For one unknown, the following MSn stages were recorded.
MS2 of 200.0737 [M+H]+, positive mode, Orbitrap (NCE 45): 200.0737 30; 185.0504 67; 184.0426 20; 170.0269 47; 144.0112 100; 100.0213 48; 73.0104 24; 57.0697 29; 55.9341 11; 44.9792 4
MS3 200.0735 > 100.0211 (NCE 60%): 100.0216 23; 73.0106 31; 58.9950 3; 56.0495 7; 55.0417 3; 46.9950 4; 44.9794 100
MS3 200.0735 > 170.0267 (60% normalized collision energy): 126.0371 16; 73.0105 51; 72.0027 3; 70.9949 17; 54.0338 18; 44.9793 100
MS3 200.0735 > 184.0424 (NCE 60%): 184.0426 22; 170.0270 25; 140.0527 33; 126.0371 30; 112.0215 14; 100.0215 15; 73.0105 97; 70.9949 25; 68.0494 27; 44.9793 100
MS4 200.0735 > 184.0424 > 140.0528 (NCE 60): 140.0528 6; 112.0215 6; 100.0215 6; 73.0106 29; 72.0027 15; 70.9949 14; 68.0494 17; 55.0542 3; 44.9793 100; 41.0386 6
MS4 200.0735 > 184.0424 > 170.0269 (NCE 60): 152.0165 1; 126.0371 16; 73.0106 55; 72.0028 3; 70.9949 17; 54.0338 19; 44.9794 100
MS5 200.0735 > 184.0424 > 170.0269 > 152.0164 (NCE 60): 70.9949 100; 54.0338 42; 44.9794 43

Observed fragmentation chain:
C9H14NO2S+ -(C5H8O2)-> C4H6NS+
C9H14NO2S+ -(C2H6)-> C7H8NO2S+
C9H14NO2S+ -(CH4)-> C8H10NO2S+ -(CO2)-> C7H10NS+
C9H14NO2S+ -(CH4)-> C8H10NO2S+ -(CH2)-> C7H8NO2S+ -(H2O)-> C7H6NOS+
- Provide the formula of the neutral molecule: C9H13NO2S
- Structural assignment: Cc1nc(C(C)(C)C)sc1C(=O)O
